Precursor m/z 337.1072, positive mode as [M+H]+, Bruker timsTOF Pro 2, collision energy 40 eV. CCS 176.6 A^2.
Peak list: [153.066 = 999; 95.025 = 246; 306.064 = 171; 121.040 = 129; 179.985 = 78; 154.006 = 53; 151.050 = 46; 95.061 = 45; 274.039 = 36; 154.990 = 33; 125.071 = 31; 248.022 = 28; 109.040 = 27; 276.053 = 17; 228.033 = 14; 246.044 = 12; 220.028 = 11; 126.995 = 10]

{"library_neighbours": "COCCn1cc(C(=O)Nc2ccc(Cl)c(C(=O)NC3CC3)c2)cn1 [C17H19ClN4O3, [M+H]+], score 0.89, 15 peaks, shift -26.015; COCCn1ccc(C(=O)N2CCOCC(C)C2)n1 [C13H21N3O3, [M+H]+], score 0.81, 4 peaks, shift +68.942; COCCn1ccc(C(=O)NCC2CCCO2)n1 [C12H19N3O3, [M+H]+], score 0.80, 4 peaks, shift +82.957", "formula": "C15H17ClN4O3", "smiles": "CNC(=O)c1cc(NC(=O)c2cnn(CCOC)c2)ccc1Cl"}
